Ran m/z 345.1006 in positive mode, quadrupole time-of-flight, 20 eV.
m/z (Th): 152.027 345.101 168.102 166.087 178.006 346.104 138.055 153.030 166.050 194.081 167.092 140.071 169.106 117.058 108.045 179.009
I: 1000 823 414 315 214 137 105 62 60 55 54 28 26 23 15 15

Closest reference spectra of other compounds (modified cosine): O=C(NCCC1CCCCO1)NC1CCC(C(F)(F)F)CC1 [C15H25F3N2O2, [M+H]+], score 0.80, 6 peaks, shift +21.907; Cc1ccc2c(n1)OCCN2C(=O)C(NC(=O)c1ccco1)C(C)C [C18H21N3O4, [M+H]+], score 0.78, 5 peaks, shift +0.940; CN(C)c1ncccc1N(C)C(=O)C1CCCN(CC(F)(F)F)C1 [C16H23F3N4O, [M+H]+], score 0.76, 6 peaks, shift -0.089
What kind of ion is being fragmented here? [M+H]+
Which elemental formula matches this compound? C18H17ClN2O3
Major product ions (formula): 168.102 C9H14NO2+; 166.087 C9H12NO2+; 152.027 C8H7ClN+
Resolved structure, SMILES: O=C(Nc1ccc(OCC)c(OC)c1)c1cc2ccc(Cl)cc2[nH]1
What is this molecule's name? 6-chloro-N-(4-ethoxy-3-methoxyphenyl)-1H-indole-2-carboxamide
